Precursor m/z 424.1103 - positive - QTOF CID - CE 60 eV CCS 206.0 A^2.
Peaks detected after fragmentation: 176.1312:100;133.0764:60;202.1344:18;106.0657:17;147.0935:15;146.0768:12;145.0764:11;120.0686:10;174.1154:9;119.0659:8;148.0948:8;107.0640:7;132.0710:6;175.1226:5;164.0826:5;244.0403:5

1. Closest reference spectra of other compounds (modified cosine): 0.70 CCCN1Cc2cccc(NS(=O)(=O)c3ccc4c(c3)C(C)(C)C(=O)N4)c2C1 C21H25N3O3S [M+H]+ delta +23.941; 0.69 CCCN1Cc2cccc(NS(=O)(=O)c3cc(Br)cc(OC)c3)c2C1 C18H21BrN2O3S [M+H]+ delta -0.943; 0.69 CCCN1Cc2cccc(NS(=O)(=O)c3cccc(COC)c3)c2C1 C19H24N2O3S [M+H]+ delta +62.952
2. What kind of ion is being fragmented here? [M+H]+
3. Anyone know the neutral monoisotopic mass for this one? 423.1020
4. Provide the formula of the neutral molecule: C19H22ClN3O4S
5. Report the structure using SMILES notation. COc1ccc(S(=O)(=O)Nc2ccc(N3CCCCC3)cc2C(N)=O)cc1Cl
